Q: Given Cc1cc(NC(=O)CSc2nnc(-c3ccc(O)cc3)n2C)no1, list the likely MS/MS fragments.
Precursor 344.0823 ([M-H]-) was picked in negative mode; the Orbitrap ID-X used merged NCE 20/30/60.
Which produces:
**Major (above 30% of base peak)** 57.975 [CNS-] 118.030 205.031 [C9H7N3OS-]
**Moderate (5-30%)** 97.040 [C4H5N2O-] 206.039 [C9H8N3OS-] 218.039 [C10H8N3OS-] 246.034 [C11H8N3O2S-] 344.082 [C15H14N5O3S-]
